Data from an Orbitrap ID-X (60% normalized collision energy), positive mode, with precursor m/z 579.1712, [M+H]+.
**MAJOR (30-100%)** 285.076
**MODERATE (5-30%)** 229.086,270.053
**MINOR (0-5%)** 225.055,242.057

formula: C27H30O14
class: Isoflavonoids
smiles: COc1cc2c(=O)c(-c3ccc(O)cc3)coc2cc1OC1OC(COC2OCC(O)C(O)C2O)C(O)C(O)C1O
name: 6''-O-xylosyl-glycitin
